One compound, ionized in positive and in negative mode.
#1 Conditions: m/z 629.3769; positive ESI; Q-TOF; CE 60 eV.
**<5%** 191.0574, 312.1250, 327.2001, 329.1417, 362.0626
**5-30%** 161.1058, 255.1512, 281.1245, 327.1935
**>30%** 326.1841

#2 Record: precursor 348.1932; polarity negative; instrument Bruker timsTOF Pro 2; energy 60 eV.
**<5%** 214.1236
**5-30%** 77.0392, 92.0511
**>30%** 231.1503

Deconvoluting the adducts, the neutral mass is 303.1938 from 629.3769 as [2M+Na]+; 303.1950 from 348.1932 as [M+HCOO]-.
Q: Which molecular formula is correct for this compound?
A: C17H25N3O2
Q: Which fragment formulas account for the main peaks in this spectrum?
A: from the [2M+Na]+ precursor, 326.1841 C17H25N3NaO2+; 161.1058 C8H14N2Na+
Q: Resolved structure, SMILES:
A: CCNC(=O)NC1(C(=O)NC(C)c2ccccc2)CCCC1
